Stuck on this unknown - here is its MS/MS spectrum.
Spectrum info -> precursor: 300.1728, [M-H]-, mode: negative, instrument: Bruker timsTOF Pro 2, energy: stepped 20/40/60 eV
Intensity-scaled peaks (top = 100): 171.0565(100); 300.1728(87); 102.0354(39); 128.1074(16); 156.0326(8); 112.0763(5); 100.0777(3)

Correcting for [M-H]-, the parent compound comes out at 300.1728 + 1.0073 = 301.1801 Da.
Filtering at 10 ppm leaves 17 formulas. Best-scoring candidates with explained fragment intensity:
C15H28NO3P -2.0 ppm, 72%
C16H28ClNO2 -2.6 ppm, 72%
C8H25FN7O2P +3.1 ppm, 72%
C17H23N3O2 +3.5 ppm, 100%
C17H23N3O2 explains m/z 156.0326 as C9H4N2O-, a fragment for which C15H28NO3P has no subformula.
Highest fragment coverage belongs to C17H23N3O2, which deviates by +3.5 ppm and has RDBE 8.
Candidate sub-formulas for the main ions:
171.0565 C10H7N2O-, loss of C7H15NO
156.0326 C9H4N2O-, loss of C8H18NO
128.1074 C7H14NO-, loss of C10H8N2O
112.0763 C6H10NO-, loss of C11H12N2O
102.0354 C7H4N-, loss of C10H18N2O2
100.0777 C5H10NO-, loss of C12H12N2O
Observed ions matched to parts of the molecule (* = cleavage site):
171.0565 *C(=O)NC(C)c1cccc(C#N)c1
156.0326 *C(=O)NC(*)c1cccc(C#N)c1
128.1074 *N1CCCC(C)(O)CC1
112.0763 *N1CCCC(*)(O)CC1
ID: CC(NC(=O)N1CCCC(C)(O)CC1)c1cccc(C#N)c1  FORMULA: C17H23N3O2
